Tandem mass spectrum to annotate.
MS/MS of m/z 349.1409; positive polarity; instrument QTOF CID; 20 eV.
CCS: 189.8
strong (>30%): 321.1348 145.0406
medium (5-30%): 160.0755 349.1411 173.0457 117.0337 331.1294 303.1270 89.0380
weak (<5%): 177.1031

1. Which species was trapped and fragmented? [M+H]+
2. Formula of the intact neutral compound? C18H16N6O2
3. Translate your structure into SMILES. O=C(NC1CCN(c2ccccc2)C1=O)c1ccc(-c2nnn[nH]2)cc1
